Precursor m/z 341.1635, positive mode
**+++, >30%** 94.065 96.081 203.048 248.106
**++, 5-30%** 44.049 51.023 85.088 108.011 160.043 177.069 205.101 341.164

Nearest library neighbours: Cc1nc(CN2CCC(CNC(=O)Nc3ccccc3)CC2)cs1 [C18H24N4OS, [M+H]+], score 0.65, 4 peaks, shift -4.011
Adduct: [M+H]+
Monoisotopic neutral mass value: 340.1569
Formulas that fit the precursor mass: C18H20F4N2 (-0.1 ppm), C9H25N8O2PS (+1.0 ppm), C15H24N4O3S (-2.0 ppm), C16H25N2O4P (+3.0 ppm), C15H21FN4O4 (+4.5 ppm); 20 CHNOPSFCl formulas within 5 ppm
Proposed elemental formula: C15H24N4O3S
What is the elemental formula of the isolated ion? C15H25N4O3S+
Give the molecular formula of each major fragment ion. 248.106 C9H18N3O3S+; 96.081 C6H10N+; 94.065 C6H8N+
In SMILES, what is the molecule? CN(C)S(=O)(=O)N1CCC(CNC(=O)Nc2ccccc2)CC1
MS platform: Orbitrap ID-X, MSn scans merged into one pseudo-MS2
Energy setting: NCE 15/20/40/60 merged
